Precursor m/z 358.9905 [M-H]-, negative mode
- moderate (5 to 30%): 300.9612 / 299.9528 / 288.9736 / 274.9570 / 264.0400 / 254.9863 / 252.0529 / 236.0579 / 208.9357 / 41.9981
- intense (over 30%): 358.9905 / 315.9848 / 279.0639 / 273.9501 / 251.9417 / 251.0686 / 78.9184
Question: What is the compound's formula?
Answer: C13H9BrN6O2
Question: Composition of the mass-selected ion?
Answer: C13H8BrN6O2-
Question: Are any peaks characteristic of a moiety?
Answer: 78.9184 = bromide, 41.9981 = cyanate
Question: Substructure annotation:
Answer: benzene ring, imidazole, pyrazole, aryl bromide
Question: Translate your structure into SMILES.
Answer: Cn1cc(-c2noc(-c3cc(Br)cc4[nH]c(=O)[nH]c34)n2)cn1
Question: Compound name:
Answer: 6-bromo-4-[3-(1-methyl-1H-pyrazol-4-yl)-1,2,4-oxadiazol-5-yl]-2,3-dihydro-1H-1,3-benzodiazol-2-one
Question: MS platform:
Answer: Orbitrap ID-X
Question: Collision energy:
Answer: 30% (normalized)
